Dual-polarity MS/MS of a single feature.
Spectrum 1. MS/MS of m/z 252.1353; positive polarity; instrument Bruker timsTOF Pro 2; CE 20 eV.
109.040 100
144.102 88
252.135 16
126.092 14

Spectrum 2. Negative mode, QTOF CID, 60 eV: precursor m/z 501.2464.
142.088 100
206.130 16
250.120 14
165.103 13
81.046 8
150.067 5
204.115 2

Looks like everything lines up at 251.1280 from 252.1353 as [M+H]+; 251.1268 from 501.2464 as [2M-H]- neutral.
Question: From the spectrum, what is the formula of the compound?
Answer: C12H17N3O3
Question: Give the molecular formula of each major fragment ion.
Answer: from the [2M-H]- precursor, 250.120 C12H16N3O3-; 206.130 C11H16N3O-; 165.103 C9H13N2O-; 142.088 C7H12NO2-; 81.046 C4H5N2-
Question: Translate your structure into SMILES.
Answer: Cc1[nH]ncc1C(=O)N1CCC(C(=O)O)CC1C
